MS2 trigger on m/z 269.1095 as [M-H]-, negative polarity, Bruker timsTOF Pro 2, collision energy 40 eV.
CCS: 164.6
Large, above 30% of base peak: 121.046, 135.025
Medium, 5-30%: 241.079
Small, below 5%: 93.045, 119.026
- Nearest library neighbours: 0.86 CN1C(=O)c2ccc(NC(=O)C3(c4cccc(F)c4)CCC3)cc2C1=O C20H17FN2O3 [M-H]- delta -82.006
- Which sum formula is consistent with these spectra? C16H15FN2O
- Peak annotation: 241.079 C14H10FN2O-; 135.025 C8H4FO-; 121.046 C8H6F-
- SMILES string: c1cnccc1NC(=O)C1(c2ccc(F)cc2)CCC1
- So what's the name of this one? 1-(4-fluorophenyl)-N-(pyridin-4-yl)cyclobutane-1-carboxamide
